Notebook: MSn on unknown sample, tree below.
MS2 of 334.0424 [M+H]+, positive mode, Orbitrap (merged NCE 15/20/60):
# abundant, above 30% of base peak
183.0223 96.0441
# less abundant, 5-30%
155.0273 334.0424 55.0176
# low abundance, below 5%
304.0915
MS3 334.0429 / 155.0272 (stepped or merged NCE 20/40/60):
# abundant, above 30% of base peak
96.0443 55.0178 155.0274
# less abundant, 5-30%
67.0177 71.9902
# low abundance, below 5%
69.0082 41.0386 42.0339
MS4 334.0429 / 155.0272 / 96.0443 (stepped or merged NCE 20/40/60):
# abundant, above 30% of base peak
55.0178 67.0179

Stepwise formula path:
C13H12N5O2S2+, minus C7H5N3OS gives C6H7N2OS+, minus CHNS gives C5H6NO+
formula	C13H11N5O2S2
smiles	Cc1cc(=O)nc(SCC(=O)Nc2cccc3nsnc23)[nH]1
